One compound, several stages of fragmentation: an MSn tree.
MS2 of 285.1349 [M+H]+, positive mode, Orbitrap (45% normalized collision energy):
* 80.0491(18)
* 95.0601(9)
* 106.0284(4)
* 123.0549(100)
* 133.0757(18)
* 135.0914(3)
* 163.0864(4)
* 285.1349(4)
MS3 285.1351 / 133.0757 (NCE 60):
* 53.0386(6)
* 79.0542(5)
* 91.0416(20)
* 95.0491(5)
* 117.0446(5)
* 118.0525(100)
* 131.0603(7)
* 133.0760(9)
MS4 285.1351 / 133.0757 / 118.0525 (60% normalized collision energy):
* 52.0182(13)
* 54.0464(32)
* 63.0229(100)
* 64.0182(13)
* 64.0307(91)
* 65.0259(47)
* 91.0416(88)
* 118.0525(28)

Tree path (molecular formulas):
C15H17N4O2+, minus C7H8N2O2 gives C8H9N2+, minus CH3 gives C7H6N2+
- Which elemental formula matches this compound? C15H16N4O2
- Proposed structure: O=C(NC1(c2ncccn2)CCOCC1)c1ccncc1
